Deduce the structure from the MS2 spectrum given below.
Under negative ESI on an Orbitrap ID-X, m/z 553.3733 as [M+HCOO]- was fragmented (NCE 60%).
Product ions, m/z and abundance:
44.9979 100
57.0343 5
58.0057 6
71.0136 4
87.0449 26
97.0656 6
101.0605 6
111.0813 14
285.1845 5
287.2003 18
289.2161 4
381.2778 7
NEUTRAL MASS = 508.3764
PRECURSOR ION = C31H53O8-
FRAGMENTS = 381.2778 C26H37O2-, 287.2003 C19H27O2-, 285.1845 C19H25O2-, 111.0813 C7H11O-, 101.0605 C5H9O2-, 97.0656 C6H9O-, 87.0449 C4H7O2-, 58.0057 C2H2O2-
FORMULA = C30H52O6
RDBE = 5
CLASS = Prenol lipids / Triterpenoids
NP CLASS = Terpenoids / Triterpenoids
GROUPS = alcohol; steroid-type tetracycle
SMILES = CC(C)(O)C(O)CCC(CO)C1CCC2(C)C3=C(CC(O)C12C)C1(C)CC(O)C(O)C(C)(C)C1CC3
NAME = Fasciculol C
MAIN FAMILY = Strophariaceae
